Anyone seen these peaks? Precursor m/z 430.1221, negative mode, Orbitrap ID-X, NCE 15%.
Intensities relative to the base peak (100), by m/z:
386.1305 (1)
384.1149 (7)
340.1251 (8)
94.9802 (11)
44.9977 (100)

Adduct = [M+HCOO]-
Candidate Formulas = C20H17F2N3O3 (+0.3 ppm), C12H19ClF3N7O2 (-0.5 ppm), C11H23ClF3N3O6 (+3.0 ppm), C17H24ClN3O3S (+3.1 ppm), C16H24N3O4PS (+3.6 ppm); 60 CHNOPSFCl formulas within 5 ppm
Formula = C20H17F2N3O3
Fragments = 384.1149 C20H16F2N3O3-; 340.1251 C19H16F2N3O-; 44.9977 CHO2-
Smiles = O=C(O)c1cn(-c2ccc(F)cc2)c2cc(N3CCNCC3)c(F)cc2c1=O
Name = Sarafloxacin
